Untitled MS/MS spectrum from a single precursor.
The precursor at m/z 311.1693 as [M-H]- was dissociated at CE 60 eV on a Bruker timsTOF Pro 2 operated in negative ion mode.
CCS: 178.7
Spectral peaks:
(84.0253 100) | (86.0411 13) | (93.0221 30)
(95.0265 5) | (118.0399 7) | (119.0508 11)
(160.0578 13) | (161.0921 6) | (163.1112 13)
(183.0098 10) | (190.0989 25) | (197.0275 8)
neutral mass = 312.1762
precursor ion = C15H21F2N4O-
formula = C15H22F2N4O
rdbe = 6
smiles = Cn1cc(NC(=O)N2CCC(F)(F)C2)c(C2CCCCC2)n1
